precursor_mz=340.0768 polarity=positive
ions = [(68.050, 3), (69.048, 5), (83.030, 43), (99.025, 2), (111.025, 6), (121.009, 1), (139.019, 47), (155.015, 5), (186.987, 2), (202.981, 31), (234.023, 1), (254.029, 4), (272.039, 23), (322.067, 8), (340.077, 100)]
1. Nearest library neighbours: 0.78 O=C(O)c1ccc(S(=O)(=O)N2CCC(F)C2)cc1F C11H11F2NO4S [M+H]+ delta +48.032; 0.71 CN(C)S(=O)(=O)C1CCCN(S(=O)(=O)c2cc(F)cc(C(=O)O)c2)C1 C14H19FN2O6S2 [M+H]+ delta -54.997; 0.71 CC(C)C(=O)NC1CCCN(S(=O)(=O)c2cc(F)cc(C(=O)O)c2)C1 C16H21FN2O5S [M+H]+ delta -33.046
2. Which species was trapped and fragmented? [M+H]+
3. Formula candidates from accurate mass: C14H14FN3O4S (+1.8 ppm), C9H17N5O5S2 (+7.1 ppm), C11H15F6NO2S (-9.6 ppm), C10H18Cl2F3N3O2 (-9.7 ppm); 92 CHNOPSFCl formulas within 10 ppm
4. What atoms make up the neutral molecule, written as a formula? C14H14FN3O4S
5. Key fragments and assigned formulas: 322.067 C14H13FN3O3S+; 272.039 C11H11FNO4S+; 202.981 C7H4FO4S+; 139.019 C7H4FO2+; 111.025 C6H4FO+
6. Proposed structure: O=C(O)c1ccc(F)c(S(=O)(=O)N2CCC(n3cccn3)C2)c1
7. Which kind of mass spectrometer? Bruker timsTOF Pro 2
8. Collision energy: stepped 20/40/60 eV
9. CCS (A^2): 173.1
